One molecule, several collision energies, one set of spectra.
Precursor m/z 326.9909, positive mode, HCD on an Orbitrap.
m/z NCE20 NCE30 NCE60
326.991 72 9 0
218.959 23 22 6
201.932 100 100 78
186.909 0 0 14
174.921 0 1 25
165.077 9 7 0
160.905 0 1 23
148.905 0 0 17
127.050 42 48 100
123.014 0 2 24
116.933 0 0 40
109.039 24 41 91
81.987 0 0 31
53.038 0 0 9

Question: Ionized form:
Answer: [M+H]+
Question: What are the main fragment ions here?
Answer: 218.959 C6H8BrN2S+, 201.932 C6H5BrNS+, 186.909 C5H2BrNS+, 160.905 C4H2BrS+, 123.014 C6H5NS+, 109.039 C5H5N2O+, 81.987 C4H2S+
Question: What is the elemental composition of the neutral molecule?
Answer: C11H11BrN4OS
Question: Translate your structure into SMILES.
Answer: CC(=NNC(=O)c1cc(C)[nH]n1)c1ccc(Br)s1
